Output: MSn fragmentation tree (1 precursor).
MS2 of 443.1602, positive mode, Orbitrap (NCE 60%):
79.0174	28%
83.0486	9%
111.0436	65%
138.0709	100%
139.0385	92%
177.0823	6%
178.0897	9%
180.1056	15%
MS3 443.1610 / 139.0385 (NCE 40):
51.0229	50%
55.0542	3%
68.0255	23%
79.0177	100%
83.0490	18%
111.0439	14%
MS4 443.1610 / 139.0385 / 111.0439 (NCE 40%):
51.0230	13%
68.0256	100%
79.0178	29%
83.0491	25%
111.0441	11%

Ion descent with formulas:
C23H24FN2O6+, minus C16H17FN2O3 gives C7H7O3+, minus CO gives C6H7O2+
So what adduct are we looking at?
[M+H]+
Based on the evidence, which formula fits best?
C23H23FN2O6
What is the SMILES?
COC(=O)c1ccc(COc2coc(CN3CCN(c4ccccc4F)CC3)cc2=O)o1
